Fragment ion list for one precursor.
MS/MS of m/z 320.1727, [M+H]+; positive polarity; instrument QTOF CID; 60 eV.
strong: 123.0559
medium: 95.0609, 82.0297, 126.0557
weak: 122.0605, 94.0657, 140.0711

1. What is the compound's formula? C15H21N5O3
2. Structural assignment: CNC(=O)C1CC(=O)N(C2CN(C(=O)c3nc(C)[nH]c3C)C2)C1
